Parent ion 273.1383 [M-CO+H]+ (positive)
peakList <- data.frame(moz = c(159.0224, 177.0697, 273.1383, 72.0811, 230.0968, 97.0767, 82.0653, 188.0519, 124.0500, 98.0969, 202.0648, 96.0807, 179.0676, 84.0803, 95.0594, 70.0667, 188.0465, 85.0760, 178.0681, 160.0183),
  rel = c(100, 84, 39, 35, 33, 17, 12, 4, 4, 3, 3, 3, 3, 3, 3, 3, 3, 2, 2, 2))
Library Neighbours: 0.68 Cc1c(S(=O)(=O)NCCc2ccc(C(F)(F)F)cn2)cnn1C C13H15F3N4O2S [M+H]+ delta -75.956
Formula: C12H20N4O3S
Groups: lactam, sulfonamide, pyrazole
Smiles: CCC1C(=O)NCCCN1S(=O)(=O)c1c(C)n[nH]c1C
Instrument: Bruker timsTOF Pro 2
Collision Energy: stepped 20/40/60 eV
Ccs: 162.8
